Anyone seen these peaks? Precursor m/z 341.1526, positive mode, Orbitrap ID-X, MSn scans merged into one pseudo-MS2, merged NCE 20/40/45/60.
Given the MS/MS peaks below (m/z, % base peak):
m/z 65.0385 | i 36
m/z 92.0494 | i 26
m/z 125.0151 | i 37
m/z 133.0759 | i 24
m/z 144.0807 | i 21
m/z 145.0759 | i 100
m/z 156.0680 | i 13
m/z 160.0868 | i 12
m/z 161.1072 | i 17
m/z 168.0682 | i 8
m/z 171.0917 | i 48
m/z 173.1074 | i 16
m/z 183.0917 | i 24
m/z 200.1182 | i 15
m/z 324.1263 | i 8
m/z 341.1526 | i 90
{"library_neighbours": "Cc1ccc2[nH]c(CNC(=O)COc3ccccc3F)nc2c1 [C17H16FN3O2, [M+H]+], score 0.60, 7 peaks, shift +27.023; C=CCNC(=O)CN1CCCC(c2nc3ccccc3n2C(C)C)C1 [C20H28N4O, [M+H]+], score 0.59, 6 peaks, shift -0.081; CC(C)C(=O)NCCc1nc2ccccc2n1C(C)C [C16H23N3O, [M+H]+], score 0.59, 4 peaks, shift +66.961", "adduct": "[M+H]+", "candidate_formulas": "C14H26F2N2OS2 (-0.4 ppm), C19H21ClN4 (-0.4 ppm), C14H26FO6P (+0.6 ppm), C10H25N6O3PS (+2.0 ppm); 31 CHNOPSFCl formulas within 5 ppm", "formula": "C19H21ClN4", "fragments": "183.0917 C12H11N2+, 171.0917 C11H11N2+, 145.0759 C9H9N2+, 144.0807 C10H10N+, 133.0759 C8H9N2+, 125.0151 C7H6Cl+, 92.0494 C6H6N+, 65.0385 C5H5+", "name": "Liproxstatin-1", "smiles": "Clc1cccc(CN=C2Nc3ccccc3NC23CCNCC3)c1"}
